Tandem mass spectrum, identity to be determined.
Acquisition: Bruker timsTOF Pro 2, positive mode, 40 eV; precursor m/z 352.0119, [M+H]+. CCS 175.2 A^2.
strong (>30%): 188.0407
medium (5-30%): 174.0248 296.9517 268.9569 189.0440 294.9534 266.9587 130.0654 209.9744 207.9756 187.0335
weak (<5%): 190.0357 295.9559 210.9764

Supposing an [M+H]+ ion, M works out to 352.0119 - 1.0073 = 351.0046 Da.
The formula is C14H14BrN3OS (+1.5 ppm, RDBE 9).
Formulas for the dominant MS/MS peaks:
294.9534 C11H8BrN2OS+, loss of C3H7N
266.9587 C10H8BrN2S+, loss of C4H7NO
188.0407 C10H8N2S+, loss of C4H7BrNO
187.0335 C10H7N2S+, loss of C4H8BrNO
174.0248 C9H6N2S+, loss of C5H9BrNO
Candidate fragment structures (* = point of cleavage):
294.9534 *C(=O)CSc1nccn1-c1ccc(Br)cc1
266.9587 *CSc1nccn1-c1ccc(Br)cc1
188.0407 *CSc1nccn1-c1ccc(*)cc1
187.0335 *CSc1nccn1-c1ccc(*)cc1
Output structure O=C(CSc1nccn1-c1ccc(Br)cc1)NC1CC1, formula C14H14BrN3OS.
